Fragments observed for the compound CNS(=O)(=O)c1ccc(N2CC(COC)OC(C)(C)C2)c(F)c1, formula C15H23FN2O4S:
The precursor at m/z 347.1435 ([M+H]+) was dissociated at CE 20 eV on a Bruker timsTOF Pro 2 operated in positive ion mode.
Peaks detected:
Small [below 5%]: m/z 259.0920	243.0610	228.0501
Medium [5-30%]: m/z 253.1480	273.1077	275.0868	271.0920	178.1033
Large [above 30% of base peak]: m/z 347.1448	217.0448
